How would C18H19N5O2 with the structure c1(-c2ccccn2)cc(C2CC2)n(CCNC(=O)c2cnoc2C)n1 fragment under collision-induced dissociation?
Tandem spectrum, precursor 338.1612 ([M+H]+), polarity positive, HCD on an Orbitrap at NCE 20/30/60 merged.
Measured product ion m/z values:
5-30%:
43.0178 [C2H3O+], 44.0495 [C2H6N+], 67.0289 [C3H3N2+], 68.0129 [C3H2NO+], 109.0395 [C5H5N2O+], 110.0235 [C5H4NO2+], 111.0552 [C5H7N2O+], 143.0729
>30%:
153.0657 [C7H9N2O2+], 186.1025 [C11H12N3+], 229.1448 [C13H17N4+], 338.1608 [C18H20N5O2+]
